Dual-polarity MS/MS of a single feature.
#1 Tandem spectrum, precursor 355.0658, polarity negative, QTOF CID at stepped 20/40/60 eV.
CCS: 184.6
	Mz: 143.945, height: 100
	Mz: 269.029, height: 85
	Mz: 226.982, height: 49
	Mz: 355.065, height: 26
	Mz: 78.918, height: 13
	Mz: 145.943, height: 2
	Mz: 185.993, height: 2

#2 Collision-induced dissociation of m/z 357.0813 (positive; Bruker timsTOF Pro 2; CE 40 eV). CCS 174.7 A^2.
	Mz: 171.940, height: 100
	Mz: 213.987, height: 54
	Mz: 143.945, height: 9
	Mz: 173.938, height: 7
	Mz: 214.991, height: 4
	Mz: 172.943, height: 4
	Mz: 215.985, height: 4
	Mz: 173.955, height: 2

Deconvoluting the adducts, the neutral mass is 356.0731 from 355.0658 as [M-H]-, 356.0740 from 357.0813 as [M+H]+.
FORMULA	C15H21BrN2O3
FRAGMENTS	from the [M+H]+ precursor, 213.987 C8H9BrNO+; 171.940 C5H3BrNO+; 143.945 C4H3BrN+
SMILES	C(=O)(O)C(C)CN(C(=O)c1cc(Br)cn1C(C)C)C1CC1
NAME	3-{1-[4-bromo-1-(propan-2-yl)-1H-pyrrol-2-yl]-N-cyclopropylformamido}-2-methylpropanoic acid
